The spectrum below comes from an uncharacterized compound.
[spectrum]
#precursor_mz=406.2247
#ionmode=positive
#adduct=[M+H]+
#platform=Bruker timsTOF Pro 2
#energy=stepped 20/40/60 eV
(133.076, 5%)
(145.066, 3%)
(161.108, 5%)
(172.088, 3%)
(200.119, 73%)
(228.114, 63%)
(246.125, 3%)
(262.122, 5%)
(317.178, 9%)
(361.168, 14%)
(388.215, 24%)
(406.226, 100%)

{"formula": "C23H27N5O2", "smiles": "n1c(C)cc(C(=O)Nc2cc(C(=O)NCC)ccc2C)c2nc3n(c12)CCCCC3"}
